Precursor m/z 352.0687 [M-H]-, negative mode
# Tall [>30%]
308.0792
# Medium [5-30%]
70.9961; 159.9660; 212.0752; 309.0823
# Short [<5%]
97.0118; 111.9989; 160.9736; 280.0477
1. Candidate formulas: C16H19NO4S2 (+1.2 ppm), C9H17F2NO11 (-2.8 ppm), C8H18ClF2N5O4S (+6.7 ppm); 110 CHNOPSFCl formulas within 10 ppm
2. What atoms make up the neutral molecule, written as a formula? C16H19NO4S2
3. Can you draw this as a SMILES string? Cc1cc(S(=O)(=O)N2CC3C4C=CC(CC4)C3C2)sc1C(=O)O
4. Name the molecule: 5-{4-azatricyclo[5.2.2.0,2,6]undec-8-ene-4-sulfonyl}-3-methylthiophene-2-carboxylic acid
5. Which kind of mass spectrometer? Bruker timsTOF Pro 2
6. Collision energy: 40 eV
7. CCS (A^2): 180.3
